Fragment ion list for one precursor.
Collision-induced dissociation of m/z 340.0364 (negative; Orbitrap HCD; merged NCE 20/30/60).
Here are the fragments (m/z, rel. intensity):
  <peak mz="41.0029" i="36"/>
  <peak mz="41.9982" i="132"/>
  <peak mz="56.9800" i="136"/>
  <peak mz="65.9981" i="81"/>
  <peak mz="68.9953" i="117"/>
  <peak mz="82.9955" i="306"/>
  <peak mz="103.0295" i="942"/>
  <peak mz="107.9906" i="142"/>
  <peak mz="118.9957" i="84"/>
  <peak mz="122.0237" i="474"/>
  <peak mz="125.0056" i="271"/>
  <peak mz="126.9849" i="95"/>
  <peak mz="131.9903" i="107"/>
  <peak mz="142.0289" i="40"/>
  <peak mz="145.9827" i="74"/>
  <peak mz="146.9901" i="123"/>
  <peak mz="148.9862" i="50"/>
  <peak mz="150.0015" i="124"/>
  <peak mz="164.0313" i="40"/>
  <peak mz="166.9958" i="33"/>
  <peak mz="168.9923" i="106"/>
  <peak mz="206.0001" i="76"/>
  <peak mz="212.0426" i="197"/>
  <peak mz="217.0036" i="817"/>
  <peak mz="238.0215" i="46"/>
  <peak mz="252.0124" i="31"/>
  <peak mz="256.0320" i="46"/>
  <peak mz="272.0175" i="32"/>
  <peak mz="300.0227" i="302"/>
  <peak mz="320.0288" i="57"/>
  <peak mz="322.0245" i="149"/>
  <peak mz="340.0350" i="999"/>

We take [M-H]-, so the intact neutral weighs 340.0364 + 1.0073 = 341.0437 Da.
Even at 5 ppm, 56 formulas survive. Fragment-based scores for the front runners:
C12H7N9O2S -2.0 ppm, 82%
C11H11N5O6S +2.0 ppm, 79%
C14H10F3N3O2S -2.7 ppm, 93%
C9H16N3O7PS -2.9 ppm, 87%
Annotation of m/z 300.0227 as C14H7FN3O2S- requires C14H10F3N3O2S; C9H16N3O7PS cannot supply it.
We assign C14H10F3N3O2S, which fits the MS/MS peaks best (-2.7 ppm; RDBE = 10).
Main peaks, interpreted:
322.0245 C14H7F3N3OS-, loss of water (H2O)
300.0227 C14H7FN3O2S-, loss of F2H2
217.0036 C8H4F3N2S-, loss of C6H5NO2
125.0056 C6H5OS-, loss of C8H4F3N3O
103.0295 C6H3N2-, loss of C8H6F3NO2S
Portions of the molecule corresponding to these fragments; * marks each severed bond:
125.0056 *CC(=O)c1cccs1
This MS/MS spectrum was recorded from O=C(NN=C(CC(=O)c1cccs1)C(F)(F)F)c1cccnc1, which has the formula C14H10F3N3O2S.
